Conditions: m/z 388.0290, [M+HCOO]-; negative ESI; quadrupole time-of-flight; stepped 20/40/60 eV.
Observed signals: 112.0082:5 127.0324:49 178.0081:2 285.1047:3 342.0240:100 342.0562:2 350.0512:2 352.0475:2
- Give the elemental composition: C14H15Cl2N3OS
- SMILES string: c1(Cl)cc(Cl)ccc1C(C)NC(=O)N(C)Cc1cscn1
- Known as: 1-[(1R)-1-(2,4-dichlorophenyl)ethyl]-3-methyl-3-[(1,3-thiazol-4-yl)methyl]urea
